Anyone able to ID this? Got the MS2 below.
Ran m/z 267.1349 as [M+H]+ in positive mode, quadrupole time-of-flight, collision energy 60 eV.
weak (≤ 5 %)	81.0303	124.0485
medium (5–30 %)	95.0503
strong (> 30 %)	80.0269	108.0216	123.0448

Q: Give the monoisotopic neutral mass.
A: 266.1267
Q: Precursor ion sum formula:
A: C13H19N2O4+
Q: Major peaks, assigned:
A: 123.0448 C7H7O2+; 108.0216 C6H4O2+; 95.0503 C6H7O+; 80.0269 C5H4O+
Q: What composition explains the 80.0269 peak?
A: C5H4O+
Q: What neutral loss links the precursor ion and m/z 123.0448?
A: C6H12N2O2
Q: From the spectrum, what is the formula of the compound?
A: C13H18N2O4
Q: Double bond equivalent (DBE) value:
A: 6
Q: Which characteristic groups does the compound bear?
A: amide; alcohol; piperidine; furan
Q: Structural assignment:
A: CCc1occc1C(=O)N1CCC(O)(C(N)=O)CC1
